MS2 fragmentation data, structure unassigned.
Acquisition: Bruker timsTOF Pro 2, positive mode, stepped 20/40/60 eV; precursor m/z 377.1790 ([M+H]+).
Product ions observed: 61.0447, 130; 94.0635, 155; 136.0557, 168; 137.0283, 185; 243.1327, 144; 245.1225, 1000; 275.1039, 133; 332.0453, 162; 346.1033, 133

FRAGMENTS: 245.1225 C10H15F2N4O+, 94.0635 C6H8N+
FORMULA: C19H22F2N4O2
RDBE: 10
SMILES: Cn1cc(C(=O)NC2CCN(C(=O)CCc3ccccc3)C2)c(C(F)F)n1
NAME: 3-(difluoromethyl)-1-methyl-N-[1-(3-phenylpropanoyl)pyrrolidin-3-yl]-1H-pyrazole-4-carboxamide
